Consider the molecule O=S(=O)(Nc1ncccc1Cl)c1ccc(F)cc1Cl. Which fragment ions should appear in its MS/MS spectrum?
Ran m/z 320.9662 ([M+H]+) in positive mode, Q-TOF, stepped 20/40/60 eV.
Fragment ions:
large (> 30 %):
128.014,320.966
medium (5–30 %):
93.045,101.003,127.006,128.991,144.986,192.953,220.020
small (≤ 5 %):
108.984,116.991,254.989
CCS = 159.2
